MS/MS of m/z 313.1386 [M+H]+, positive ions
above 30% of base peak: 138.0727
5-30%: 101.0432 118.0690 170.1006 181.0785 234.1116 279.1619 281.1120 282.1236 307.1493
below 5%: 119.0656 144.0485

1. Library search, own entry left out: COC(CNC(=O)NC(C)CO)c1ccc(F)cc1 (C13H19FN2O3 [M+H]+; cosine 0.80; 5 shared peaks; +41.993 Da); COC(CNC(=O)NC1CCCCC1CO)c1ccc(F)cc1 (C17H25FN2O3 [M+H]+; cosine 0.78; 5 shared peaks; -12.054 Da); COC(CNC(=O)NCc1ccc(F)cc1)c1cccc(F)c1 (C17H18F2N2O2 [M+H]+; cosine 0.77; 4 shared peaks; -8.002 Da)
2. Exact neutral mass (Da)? 312.1308
3. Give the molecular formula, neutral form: C15H21FN2O2S
4. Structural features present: methoxy; urea; thioether; benzene ring; aryl fluoride
5. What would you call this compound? 1-[2-(4-fluorophenyl)-2-methoxyethyl]-3-{[1-(methylsulfanyl)cyclopropyl]methyl}urea
6. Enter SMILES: COC(CNC(=O)NCC1(SC)CC1)c1ccc(F)cc1
7. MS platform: Bruker timsTOF Pro 2
8. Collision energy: 20 eV
9. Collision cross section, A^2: 250.7
